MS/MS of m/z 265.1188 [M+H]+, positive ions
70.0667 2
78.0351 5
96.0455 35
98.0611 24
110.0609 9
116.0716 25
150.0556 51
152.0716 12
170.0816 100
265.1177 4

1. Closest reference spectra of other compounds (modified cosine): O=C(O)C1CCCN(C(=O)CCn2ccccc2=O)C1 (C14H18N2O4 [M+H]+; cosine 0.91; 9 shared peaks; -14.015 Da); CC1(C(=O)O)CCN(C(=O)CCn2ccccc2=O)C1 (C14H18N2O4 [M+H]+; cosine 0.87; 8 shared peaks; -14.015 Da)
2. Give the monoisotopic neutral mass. 264.1110
3. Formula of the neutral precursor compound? C13H16N2O4
4. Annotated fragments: 170.0816 C8H12NO3+; 150.0556 C8H8NO2+; 96.0455 C5H6NO+
5. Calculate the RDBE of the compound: 7
6. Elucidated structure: O=C(O)C1CCN(C(=O)CCn2ccccc2=O)C1
7. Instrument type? Bruker timsTOF Pro 2
8. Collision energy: 20/40/60 eV combined
9. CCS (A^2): 157.6
